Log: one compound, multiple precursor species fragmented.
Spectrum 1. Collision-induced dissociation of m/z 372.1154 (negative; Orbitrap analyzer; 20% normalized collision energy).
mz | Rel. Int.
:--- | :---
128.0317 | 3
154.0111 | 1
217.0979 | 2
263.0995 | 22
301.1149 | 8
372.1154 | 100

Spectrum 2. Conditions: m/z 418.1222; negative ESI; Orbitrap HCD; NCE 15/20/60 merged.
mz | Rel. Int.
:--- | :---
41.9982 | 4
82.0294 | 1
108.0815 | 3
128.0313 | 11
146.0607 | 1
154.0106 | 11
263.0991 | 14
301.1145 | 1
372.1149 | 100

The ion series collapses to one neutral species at 373.1227 from 372.1154 as [M-H]-, 373.1240 from 418.1222 as [M+HCOO]-.
Which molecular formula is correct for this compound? C19H17F2N3O3
Title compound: GLP-26
Connectivity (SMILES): C#CCNC(=O)C(=O)c1c(C)c(C(=O)Nc2ccc(F)c(F)c2)n(C)c1C
